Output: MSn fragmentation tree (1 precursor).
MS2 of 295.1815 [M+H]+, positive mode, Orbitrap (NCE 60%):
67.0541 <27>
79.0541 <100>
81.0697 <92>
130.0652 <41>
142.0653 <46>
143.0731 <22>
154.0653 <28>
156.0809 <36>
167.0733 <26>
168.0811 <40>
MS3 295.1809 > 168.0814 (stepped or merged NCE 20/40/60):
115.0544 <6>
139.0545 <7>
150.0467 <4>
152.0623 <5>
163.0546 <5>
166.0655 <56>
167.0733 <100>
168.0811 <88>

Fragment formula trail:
C19H23N2O+ -(C7H13NO)-> C12H10N+
- Which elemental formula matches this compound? C19H22N2O
- What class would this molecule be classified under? Cinchona alkaloids
- Canonical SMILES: C=CC1CN2CCC1CC2C(O)c1ccnc2ccccc12
- Compound: cinchonine
- Name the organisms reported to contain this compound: Cinchona calisaya, Cinchona pubescens, Ciliosemina pedunculata, Cinchona officinalis and 3 more
